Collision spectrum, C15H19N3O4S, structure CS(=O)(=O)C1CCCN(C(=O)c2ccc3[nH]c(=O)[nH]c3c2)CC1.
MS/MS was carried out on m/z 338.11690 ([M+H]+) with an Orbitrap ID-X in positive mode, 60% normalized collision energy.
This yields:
68.04923	72	C4H6N+
95.06011	65
105.04511	118	C6H5N2+
123.05499	37
133.04024	136	C7H5N2O+
151.05093	482
161.03526	999	C8H5N2O2+
189.03271	32
